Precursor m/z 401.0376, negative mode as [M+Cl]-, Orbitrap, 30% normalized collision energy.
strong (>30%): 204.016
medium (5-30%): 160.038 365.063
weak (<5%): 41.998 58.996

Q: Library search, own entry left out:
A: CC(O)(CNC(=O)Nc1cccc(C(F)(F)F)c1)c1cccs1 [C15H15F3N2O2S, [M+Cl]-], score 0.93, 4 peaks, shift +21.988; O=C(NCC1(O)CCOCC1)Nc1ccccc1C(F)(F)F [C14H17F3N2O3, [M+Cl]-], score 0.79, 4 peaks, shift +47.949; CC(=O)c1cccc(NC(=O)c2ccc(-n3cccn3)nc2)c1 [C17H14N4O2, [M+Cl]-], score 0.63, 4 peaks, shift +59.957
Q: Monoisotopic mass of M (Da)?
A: 366.0684
Q: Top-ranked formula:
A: C14H17F3N2O2S2
Q: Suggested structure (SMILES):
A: O=C(NCC1(O)CSCCSC1)Nc1ccc(C(F)(F)F)cc1
